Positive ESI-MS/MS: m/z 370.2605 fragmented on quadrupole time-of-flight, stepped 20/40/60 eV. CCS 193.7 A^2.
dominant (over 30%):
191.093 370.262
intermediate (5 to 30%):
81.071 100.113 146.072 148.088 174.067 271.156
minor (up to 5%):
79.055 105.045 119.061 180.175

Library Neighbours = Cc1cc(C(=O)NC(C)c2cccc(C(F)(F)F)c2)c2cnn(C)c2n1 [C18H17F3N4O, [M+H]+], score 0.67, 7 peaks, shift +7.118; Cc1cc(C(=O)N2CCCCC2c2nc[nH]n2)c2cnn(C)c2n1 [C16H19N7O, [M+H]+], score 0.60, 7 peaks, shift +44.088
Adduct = [M+H]+
Candidate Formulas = C21H31N5O (+1.0 ppm), C18H32FN5O2 (-2.1 ppm), C21H39NS2 (+2.3 ppm), C20H35NO5 (+4.6 ppm), C17H37ClFN3O2 (-7.1 ppm); 19 CHNOPSFCl formulas within 10 ppm
Formula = C21H31N5O
Fragments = 271.156 C15H19N4O+; 191.093 C9H11N4O+; 146.072 C8H8N3+
Smiles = Cc1cc(C(=O)NC2CCC(N3CCC(C)CC3)CC2)c2cnn(C)c2n1
